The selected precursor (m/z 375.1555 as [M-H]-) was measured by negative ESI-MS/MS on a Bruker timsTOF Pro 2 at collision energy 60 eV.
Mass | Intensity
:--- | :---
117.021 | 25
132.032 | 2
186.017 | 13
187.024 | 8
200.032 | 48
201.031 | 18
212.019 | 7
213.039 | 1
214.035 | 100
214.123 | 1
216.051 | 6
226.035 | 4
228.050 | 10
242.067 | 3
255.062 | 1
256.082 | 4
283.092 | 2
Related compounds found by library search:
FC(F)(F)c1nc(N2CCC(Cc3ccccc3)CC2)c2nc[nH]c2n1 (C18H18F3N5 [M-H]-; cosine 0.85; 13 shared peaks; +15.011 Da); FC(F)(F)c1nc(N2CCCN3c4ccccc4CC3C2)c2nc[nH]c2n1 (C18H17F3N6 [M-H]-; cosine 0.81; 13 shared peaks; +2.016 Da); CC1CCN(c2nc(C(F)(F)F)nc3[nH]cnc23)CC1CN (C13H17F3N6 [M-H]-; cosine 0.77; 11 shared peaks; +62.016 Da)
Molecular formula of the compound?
C18H19F3N6
Elemental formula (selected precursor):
C18H18F3N6-
Major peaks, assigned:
256.082 C10H9F3N5-, 228.050 C8H5F3N5-, 226.035 C8H3F3N5-, 216.051 C7H5F3N5-, 214.035 C7H3F3N5-, 212.019 C7HF3N5-, 187.024 C6H2F3N4-, 117.021 C5HN4-
Elucidated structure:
c1ccc(CN2CCCN(c3nc(C(F)(F)F)nc4[nH]cnc34)CC2)cc1
Chemical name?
6-(4-benzyl-1,4-diazepan-1-yl)-2-(trifluoromethyl)-9H-purine
